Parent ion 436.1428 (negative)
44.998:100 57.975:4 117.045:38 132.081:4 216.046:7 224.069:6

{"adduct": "[M+HCOO]-", "formula": "C21H21N5OS", "smiles": "C1CCN(C(=O)CSc2nnc3n2CCN3c2ccccc2)c2ccccc21", "instrument": "Orbitrap ID-X", "collision_energy": "60% (normalized)"}
